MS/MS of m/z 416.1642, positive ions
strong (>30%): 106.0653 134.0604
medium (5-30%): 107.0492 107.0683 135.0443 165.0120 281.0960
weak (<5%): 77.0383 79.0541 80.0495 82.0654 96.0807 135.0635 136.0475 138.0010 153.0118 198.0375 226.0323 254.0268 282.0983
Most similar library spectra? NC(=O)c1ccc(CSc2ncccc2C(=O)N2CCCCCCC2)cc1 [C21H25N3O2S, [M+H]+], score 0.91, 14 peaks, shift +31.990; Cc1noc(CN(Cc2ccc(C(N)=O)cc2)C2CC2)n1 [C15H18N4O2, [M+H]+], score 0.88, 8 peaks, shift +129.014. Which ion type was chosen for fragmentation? [M+H]+. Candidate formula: C21H25N3O4S. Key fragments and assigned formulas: 198.0375 C12H8NS+; 165.0120 C7H5N2OS+; 138.0010 C6H4NOS+; 135.0443 C8H7O2+; 134.0604 C8H8NO+; 107.0492 C7H7O+; 106.0653 C7H8N+; 77.0383 C6H5+. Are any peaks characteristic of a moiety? 77.0383 = phenyl. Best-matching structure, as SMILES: C(N)(=O)c1ccc(CSc2ncccc2C(=O)N2CCC(CO)(COC)C2)cc1. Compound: 4-[({3-[3-(hydroxymethyl)-3-(methoxymethyl)pyrrolidine-1-carbonyl]pyridin-2-yl}sulfanyl)methyl]benzamide. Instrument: Bruker timsTOF Pro 2. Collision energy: 60 eV. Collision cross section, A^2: 190.5.
